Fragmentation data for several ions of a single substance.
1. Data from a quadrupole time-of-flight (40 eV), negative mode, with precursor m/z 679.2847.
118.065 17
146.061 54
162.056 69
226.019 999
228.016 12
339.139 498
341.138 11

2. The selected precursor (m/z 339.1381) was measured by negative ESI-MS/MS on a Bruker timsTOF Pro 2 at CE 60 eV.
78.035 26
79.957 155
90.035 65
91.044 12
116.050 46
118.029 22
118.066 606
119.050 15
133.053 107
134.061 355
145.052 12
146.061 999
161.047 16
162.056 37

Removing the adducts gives 340.1460 from 679.2847 as [2M-H]-, 340.1454 from 339.1381 as [M-H]-.
Q: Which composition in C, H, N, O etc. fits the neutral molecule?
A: C16H24N2O4S
Q: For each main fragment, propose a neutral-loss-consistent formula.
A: from the [2M-H]- precursor, 226.019 C9H8NO4S-, 162.056 C9H8NO2-, 146.061 C9H8NO-
Q: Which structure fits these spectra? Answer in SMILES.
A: C1CCCC(N(C)S(=O)(=O)Nc2cccc(CCC(=O)O)c2)C1
